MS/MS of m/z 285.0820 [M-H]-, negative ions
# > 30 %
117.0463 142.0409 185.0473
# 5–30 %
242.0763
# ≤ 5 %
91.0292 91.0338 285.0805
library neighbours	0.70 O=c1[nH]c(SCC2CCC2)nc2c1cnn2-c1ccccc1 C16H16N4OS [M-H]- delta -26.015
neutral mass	286.0888
formula	C14H14N4OS
smiles	CCc1nc(NC(=O)c2ccc3nccn3c2)sc1C
name	N-(4-ethyl-5-methyl-1,3-thiazol-2-yl)imidazo[1,2-a]pyridine-6-carboxamide
instrument	Bruker timsTOF Pro 2
collision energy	40 eV
ccs	170.7
